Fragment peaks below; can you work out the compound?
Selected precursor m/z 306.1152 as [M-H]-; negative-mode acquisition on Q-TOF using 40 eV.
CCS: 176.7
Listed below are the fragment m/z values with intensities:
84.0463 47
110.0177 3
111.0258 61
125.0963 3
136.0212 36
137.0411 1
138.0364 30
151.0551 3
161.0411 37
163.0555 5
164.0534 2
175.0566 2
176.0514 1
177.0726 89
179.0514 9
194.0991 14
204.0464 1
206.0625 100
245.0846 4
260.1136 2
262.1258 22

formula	C16H18FNO4
smiles	CC1(C)CC(NC(=O)C2(C(=O)O)CC2)c2ccc(F)cc2O1
